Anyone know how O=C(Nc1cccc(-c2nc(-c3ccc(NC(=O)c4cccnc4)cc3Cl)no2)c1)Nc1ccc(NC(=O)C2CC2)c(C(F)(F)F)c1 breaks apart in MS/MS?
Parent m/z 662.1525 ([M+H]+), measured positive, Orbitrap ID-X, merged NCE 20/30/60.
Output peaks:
strong (>30%): 146.0236 69.0333 [C4H5O+]
medium (5-30%): 322.0813 408.1183 136.0393 90.0336 [C6H4N+] 183.0364 [C8H5F2N2O+] 390.1084 231.0576 92.0492 [C6H6N+] 251.0640 65.0384 110.0599 188.0708
